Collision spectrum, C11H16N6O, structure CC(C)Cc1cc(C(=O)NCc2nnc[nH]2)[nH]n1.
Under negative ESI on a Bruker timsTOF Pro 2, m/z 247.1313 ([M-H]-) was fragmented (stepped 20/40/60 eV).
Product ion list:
166.098 999
247.131 816
148.088 124
123.031 84
123.092 40
97.052 39
178.098 30
Collision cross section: 161.9
